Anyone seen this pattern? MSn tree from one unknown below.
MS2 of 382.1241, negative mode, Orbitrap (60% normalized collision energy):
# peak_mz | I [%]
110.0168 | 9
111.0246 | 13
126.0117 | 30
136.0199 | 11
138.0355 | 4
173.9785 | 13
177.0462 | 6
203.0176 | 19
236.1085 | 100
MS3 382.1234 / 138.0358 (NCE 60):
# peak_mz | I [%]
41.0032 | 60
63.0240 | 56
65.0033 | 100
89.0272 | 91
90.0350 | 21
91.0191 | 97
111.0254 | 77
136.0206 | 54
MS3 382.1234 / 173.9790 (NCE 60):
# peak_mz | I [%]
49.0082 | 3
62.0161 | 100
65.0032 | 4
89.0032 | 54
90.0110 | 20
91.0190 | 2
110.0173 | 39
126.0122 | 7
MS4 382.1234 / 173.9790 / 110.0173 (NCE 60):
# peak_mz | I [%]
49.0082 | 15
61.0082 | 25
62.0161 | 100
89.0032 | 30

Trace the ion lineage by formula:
C17H21FN3O4S-, minus C11H18N3O gives C6H3FO3S-, minus O2S gives C6H3FO-
Adduct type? [M-H]-. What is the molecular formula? C17H22FN3O4S. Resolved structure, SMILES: CCOc1ccc(S(=O)(=O)Nc2cnn(CC3CCOCC3)c2)cc1F.
